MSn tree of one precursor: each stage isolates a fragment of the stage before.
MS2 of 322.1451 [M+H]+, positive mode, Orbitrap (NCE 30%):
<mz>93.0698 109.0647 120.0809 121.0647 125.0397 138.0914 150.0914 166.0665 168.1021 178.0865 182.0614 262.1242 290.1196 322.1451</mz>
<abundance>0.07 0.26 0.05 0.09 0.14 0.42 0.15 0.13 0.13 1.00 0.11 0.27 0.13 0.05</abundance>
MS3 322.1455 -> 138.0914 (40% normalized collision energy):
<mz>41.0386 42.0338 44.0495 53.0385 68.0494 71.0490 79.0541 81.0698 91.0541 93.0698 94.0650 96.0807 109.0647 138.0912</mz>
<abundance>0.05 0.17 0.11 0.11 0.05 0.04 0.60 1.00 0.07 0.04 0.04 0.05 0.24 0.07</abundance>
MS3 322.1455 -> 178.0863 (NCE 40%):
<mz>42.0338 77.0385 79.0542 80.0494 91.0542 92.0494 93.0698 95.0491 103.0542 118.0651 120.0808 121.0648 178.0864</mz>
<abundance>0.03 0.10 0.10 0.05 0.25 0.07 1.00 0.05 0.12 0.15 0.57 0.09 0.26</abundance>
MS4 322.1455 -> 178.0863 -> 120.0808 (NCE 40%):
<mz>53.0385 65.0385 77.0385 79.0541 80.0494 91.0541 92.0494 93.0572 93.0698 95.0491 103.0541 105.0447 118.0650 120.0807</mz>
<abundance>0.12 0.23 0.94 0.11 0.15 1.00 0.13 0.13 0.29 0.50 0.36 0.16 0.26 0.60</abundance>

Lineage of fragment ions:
C17H21FNO4+ -(C9H9FO3)-> C8H12NO+
C17H21FNO4+ -(C7H9FO2)-> C10H12NO2+ -(C2H2O2)-> C8H10N+
- Proposed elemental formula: C17H20FNO4
- SMILES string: COC(=O)C1CC12CCN(C(=O)COc1ccc(F)cc1)CC2
